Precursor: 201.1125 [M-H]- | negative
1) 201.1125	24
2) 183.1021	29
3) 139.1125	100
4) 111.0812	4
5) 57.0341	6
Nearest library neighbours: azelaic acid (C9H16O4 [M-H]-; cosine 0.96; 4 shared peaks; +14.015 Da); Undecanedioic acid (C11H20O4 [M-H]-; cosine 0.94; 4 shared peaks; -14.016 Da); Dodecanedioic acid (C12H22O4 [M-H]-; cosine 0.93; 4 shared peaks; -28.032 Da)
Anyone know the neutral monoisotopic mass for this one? 202.1205
Which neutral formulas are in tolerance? C11H19FS (+3.1 ppm), C10H18O4 (-3.6 ppm)
Neutral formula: C10H18O4
Class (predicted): Fatty Acyls / Fatty acids and conjugates
Connectivity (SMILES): O=C(O)CCCCCCCCC(=O)O
Which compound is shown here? sebacic acid
Which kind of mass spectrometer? Orbitrap ID-X
Energy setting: 30% (normalized)
